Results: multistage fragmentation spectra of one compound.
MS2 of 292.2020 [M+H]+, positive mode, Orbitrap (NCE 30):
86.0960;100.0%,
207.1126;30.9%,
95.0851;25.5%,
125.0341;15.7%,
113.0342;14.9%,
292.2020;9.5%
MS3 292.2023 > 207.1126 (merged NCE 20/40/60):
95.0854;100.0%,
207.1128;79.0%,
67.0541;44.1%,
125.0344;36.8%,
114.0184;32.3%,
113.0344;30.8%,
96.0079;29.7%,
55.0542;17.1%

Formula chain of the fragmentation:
C16H26N3O2+ -(C5H11N)-> C11H15N2O2+
1. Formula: C16H25N3O2
2. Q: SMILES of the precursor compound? O=C(NCC1(N2CCCCC2)CCCCC1)c1ccon1
